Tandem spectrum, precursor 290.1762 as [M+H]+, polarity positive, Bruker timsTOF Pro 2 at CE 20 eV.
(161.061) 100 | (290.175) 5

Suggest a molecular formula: C17H23NO3. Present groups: methoxy, tertiary amine, benzene ring, piperidine, furan. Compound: 4-ethoxy-1-[(5-methoxy-1-benzofuran-2-yl)methyl]piperidine. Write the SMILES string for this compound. CCOC1CCN(Cc2cc3cc(OC)ccc3o2)CC1.
